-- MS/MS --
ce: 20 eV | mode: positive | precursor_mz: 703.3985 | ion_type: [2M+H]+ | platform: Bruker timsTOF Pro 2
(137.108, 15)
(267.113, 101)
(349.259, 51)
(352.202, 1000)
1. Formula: C21H25N3O2
2. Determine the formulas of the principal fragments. 352.202 C21H26N3O2+, 267.113 C16H15N2O2+
3. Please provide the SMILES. C(C(=O)N1CCCCC1)N(C(=O)c1ccc(C)nc1)c1ccc(C)cc1
